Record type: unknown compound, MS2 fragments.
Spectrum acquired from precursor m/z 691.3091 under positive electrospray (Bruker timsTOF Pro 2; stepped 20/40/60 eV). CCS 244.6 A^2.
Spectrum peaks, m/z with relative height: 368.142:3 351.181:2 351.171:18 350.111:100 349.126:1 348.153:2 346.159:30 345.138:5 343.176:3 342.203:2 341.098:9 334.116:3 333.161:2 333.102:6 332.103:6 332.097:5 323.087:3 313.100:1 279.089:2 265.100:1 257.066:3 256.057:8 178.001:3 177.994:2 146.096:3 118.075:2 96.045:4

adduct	[2M+H]+
formula	C18H23N3O2S
smiles	Cc1cc(=O)[nH]c(CNC(=O)CSc2ccc(C(C)(C)C)cc2)n1
